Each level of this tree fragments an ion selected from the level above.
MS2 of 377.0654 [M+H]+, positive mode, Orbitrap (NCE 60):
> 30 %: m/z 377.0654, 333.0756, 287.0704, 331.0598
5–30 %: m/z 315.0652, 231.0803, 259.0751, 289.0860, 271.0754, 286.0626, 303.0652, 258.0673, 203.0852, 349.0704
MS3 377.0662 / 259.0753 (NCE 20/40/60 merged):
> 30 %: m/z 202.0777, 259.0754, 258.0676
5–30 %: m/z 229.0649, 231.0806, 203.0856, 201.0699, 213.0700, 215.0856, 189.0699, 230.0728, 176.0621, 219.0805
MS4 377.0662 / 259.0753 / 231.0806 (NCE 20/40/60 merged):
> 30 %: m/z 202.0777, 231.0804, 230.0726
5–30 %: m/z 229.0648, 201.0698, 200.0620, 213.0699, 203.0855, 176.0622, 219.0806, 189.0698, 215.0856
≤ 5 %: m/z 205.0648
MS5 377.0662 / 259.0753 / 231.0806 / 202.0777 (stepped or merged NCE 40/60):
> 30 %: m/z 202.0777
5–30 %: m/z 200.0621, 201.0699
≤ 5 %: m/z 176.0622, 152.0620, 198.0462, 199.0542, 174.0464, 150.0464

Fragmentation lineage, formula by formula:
C21H13O7+, minus C3H2O5 gives C18H11O2+, minus CO gives C17H11O+, minus CHO gives C16H10+
Q: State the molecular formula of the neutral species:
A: C21H12O7
Q: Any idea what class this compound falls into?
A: Benzopyrans / 1-benzopyrans
Q: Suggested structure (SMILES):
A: O=C(O)c1ccc2c(c1)C1(OC2=O)c2ccc(O)cc2Oc2cc(O)ccc21
Q: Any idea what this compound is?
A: 6-Carboxyfluorescein
